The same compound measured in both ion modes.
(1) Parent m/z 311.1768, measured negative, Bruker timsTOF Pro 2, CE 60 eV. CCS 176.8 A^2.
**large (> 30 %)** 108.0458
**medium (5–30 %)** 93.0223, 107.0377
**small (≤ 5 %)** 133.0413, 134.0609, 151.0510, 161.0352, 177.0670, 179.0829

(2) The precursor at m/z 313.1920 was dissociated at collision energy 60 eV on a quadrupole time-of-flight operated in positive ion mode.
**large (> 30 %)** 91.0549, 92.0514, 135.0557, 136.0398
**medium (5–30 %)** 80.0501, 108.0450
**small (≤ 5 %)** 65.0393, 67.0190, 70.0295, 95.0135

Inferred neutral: 312.1841 from 311.1768 as [M-H]-; 312.1847 from 313.1920 as [M+H]+
Formula	C19H24N2O2
Fragments	from the [M-H]- precursor, 179.0829 C9H11N2O2-, 108.0458 C6H6NO-, 107.0377 C6H5NO-, 93.0223 C5H3NO-
Smiles	CCC(Cc1ccccc1)N(CC)C(=O)c1c[nH]c(C)cc1=O
Name	N-ethyl-6-methyl-4-oxo-N-(1-phenylbutan-2-yl)-1,4-dihydropyridine-3-carboxamide
